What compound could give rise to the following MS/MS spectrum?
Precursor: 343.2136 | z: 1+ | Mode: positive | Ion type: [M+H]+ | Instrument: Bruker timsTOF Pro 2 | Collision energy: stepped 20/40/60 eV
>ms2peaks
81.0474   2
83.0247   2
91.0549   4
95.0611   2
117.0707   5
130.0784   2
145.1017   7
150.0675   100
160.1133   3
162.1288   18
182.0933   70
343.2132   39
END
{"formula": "C19H26N4O2", "smiles": "COCCc1cc(NC(=O)N2CCC(c3ccccc3)C2C)n(C)n1", "name": "N-[3-(2-methoxyethyl)-1-methyl-1H-pyrazol-5-yl]-2-methyl-3-phenylpyrrolidine-1-carboxamide"}
